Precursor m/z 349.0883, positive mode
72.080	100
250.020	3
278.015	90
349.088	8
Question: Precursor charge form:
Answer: [M+H]+
Question: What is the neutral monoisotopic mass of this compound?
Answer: 348.0812
Question: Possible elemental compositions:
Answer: C16H17ClN4OS (-0.4 ppm), C13H17F5O3S (-2.4 ppm), C11H21ClO10 (-3.7 ppm), C10H21FN2O6S2 (-4.3 ppm), C11H12ClF3N8 (-4.4 ppm); 56 CHNOPSFCl formulas within 5 ppm
Question: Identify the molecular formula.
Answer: C16H17ClN4OS
Question: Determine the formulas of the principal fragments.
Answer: 278.015 C12H9ClN3OS+; 72.080 C4H10N+
Question: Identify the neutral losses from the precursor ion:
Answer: C4H9N (pyrrolidine) to 278.015
Question: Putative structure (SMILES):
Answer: Cc1nc2sc(C(c3ccccc3Cl)N3CCCC3)c(O)n2n1
Question: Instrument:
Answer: Orbitrap ID-X
Question: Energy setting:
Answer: NCE 20
